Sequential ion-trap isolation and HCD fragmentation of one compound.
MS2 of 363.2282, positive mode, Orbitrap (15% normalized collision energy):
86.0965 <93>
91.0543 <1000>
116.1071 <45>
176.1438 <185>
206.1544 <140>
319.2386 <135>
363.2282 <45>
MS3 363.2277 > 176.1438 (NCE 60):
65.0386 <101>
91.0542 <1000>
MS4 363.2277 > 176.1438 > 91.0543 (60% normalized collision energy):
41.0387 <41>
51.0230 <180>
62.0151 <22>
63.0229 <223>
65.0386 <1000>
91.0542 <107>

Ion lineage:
C20H31N2O4+ -(C8H13NO4)-> C12H18N+ -(C5H11N)-> C7H7+
Q: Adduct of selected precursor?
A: [M+H]+
Q: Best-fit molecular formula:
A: C20H30N2O4
Q: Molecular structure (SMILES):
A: CCC(C)C(NC(=O)OCc1ccccc1)C(=O)NC(C=O)CC(C)C
Q: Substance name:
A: Z-Ile-Leu-aldehyde
